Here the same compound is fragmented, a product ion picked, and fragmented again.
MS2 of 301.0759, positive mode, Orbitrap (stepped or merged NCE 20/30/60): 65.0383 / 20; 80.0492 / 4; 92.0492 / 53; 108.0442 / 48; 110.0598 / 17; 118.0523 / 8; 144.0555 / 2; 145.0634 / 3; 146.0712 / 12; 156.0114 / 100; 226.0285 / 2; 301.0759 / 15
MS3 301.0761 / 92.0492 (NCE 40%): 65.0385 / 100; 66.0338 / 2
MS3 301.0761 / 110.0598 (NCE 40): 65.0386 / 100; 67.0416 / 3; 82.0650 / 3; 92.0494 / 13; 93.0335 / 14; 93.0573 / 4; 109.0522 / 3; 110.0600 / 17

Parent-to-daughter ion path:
C14H13N4O2S+, minus C8H7N3O2S gives C6H6N+
- Selected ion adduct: [M+H]+
- Elemental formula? C14H12N4O2S
- Give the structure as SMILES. Nc1ccc(S(=O)(=O)Nc2cnc3ccccc3n2)cc1
- Record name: sulfaquinoxaline
